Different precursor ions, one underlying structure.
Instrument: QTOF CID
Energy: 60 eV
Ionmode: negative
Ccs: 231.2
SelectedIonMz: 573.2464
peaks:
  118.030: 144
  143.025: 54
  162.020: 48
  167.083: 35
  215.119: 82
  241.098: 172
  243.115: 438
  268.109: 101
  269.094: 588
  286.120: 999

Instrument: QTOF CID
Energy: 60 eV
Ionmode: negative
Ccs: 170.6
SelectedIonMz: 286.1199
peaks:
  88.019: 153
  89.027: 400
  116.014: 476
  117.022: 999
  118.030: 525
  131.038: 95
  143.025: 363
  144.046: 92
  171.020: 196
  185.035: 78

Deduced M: 287.1268 from 573.2464 as [2M-H]-, 287.1272 from 286.1199 as [M-H]-.
Q: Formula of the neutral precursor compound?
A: C15H17N3O3
Q: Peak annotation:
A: from the [M-H]- precursor, 143.025 C8H3N2O-, 118.030 C7H4NO-, 117.022 C7H3NO-, 116.014 C7H2NO-, 89.027 C6H3N-
Q: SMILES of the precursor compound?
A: CC1CCN(C(=O)c2ccc(C#N)c(O)c2)C(C(N)=O)C1
